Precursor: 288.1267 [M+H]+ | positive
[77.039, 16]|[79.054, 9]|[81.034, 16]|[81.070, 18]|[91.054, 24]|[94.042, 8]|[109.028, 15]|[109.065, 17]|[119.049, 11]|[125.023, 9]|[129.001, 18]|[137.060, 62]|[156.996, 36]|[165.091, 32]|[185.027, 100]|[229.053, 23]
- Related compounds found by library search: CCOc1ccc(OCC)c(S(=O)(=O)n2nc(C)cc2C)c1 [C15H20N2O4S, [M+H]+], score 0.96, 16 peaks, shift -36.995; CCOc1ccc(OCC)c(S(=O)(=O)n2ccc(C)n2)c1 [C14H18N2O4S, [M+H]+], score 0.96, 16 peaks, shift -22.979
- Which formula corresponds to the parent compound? C13H21NO4S
- Substructure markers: 77.039 = phenyl
- What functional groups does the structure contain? sulfonamide; benzene ring
- Deduced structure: CCOc1ccc(OCC)c(S(=O)(=O)NC(C)C)c1
- Instrument: Bruker timsTOF Pro 2
- CE: stepped 20/40/60 eV
- Collision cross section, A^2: 162.8
